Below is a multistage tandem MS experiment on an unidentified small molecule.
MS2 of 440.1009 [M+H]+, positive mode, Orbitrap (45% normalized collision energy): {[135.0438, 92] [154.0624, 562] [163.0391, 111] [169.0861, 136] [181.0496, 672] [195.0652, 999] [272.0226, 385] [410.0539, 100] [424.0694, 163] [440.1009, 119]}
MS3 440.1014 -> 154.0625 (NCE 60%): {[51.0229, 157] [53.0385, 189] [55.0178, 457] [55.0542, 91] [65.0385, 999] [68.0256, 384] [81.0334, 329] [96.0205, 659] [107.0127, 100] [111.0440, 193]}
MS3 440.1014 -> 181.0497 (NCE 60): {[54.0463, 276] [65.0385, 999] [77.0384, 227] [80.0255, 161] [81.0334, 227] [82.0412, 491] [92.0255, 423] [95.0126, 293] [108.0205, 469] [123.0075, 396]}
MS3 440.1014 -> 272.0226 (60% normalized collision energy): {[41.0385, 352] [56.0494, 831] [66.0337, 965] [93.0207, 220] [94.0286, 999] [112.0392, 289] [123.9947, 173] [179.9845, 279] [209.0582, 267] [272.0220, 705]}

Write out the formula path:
C22H19ClN3O5+ -(C13H10ClN3O)-> C9H9O4+
C22H19ClN3O5+ -(C9H12O3)-> C13H7ClN3O2+
1. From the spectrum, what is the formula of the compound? C22H18ClN3O5
2. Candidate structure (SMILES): COc1cc(C(=O)Nc2ccc(Cl)c(-c3nc4ncccc4o3)c2)cc(OC)c1OC
